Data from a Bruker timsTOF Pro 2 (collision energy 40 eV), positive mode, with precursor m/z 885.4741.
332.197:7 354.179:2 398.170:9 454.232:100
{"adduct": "[2M+Na]+", "formula": "C23H33N3O5", "fragments": "454.232 C23H33N3NaO5+, 398.170 C21H24N3O5+, 332.197 C18H26N3O3+", "groups": "amide; alcohol; carbamate; benzene ring; piperidine", "smiles": "CC(C)(C)OC(=O)N1CCCCC1CNC(=O)C(=O)N1CCc2ccccc2C1CO"}
